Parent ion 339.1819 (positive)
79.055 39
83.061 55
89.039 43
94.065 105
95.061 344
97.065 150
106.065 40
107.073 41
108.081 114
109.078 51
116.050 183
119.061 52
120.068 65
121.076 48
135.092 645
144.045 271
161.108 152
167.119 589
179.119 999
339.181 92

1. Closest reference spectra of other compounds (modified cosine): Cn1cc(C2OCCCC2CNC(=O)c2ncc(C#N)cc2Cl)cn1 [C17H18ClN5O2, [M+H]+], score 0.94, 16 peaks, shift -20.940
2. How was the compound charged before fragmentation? [M+H]+
3. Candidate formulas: C16H31FO2S2 (-1.0 ppm), C19H22N4O2 (+1.0 ppm), C12H27FN6S2 (+7.0 ppm); 39 CHNOPSFCl formulas within 10 ppm
4. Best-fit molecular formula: C19H22N4O2
5. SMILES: Cc1cc(C#N)ccc1C(=O)NCC1CCCOC1c1cnn(C)c1
6. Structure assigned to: 4-cyano-2-methyl-N-{[(2R,3S)-2-(1-methyl-1H-pyrazol-4-yl)oxan-3-yl]methyl}benzamide
7. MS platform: Bruker timsTOF Pro 2
8. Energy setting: stepped 20/40/60 eV
9. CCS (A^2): 192.4
